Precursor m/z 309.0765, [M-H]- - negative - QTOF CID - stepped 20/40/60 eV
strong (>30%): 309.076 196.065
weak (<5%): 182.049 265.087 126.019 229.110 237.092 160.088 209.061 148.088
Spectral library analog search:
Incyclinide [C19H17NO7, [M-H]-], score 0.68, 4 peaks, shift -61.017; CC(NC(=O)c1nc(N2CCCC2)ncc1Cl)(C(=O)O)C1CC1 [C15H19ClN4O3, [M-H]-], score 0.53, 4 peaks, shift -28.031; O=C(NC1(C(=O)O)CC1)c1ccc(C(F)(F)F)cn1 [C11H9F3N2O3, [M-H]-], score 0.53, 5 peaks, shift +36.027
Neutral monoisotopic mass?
310.0833
MolecularFormula:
C13H15ClN4O3
Assign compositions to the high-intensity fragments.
265.087 C12H14ClN4O-, 182.049 C8H9ClN3-, 126.019 C5H4NO3-
Suggested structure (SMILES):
O=C(NC1(C(=O)O)CC1)c1nc(N2CCCC2)ncc1Cl
